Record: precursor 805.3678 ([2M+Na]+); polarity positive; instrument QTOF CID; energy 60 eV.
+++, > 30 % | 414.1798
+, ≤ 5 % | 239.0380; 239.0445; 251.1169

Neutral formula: C23H25N3O3. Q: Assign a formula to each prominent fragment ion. 414.1798 C23H25N3NaO3+. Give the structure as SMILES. COc1ccc(-n2cc(O)c(C(=O)N3CCC(c4ccccc4C)CC3)n2)cc1.
